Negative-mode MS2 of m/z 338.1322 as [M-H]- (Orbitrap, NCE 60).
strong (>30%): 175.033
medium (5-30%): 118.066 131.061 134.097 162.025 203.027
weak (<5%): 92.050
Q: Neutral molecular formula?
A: C19H21N3OS
Q: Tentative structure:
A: Cc1cccc2[nH]c(SCC(=O)N(c3ccccc3)C(C)C)nc12
